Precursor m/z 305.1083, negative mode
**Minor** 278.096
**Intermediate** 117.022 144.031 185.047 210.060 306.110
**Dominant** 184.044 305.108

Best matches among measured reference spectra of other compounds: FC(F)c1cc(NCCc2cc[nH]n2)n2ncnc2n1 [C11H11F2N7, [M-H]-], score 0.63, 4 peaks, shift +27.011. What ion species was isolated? [M-H]-. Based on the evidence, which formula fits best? C12H12F2N8. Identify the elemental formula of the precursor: C12H11F2N8-. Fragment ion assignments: 278.096 C11H10F2N7-, 210.060 C8H6F2N5-, 184.044 C6H4F2N5-, 144.031 C6H2N5-, 117.022 C5HN4-. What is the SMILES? Cc1nc(C2CN(c3cc(C(F)F)nc4ncnn34)C2)n[nH]1. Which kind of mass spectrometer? Bruker timsTOF Pro 2. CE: 20/40/60 eV combined. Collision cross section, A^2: 182.1.
